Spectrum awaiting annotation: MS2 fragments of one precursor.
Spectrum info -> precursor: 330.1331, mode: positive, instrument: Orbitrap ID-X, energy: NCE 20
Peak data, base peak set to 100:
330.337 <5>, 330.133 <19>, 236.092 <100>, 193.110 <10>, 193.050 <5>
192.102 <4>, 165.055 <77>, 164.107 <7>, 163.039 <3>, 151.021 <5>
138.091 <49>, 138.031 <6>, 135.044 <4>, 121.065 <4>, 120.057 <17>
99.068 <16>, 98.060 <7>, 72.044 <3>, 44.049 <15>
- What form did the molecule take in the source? [M+H]+
- Which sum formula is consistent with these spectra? C18H19NO5
- Propose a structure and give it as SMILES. CC(Oc1ccc2c(c1)OCO2)C(=O)NCCOc1ccccc1
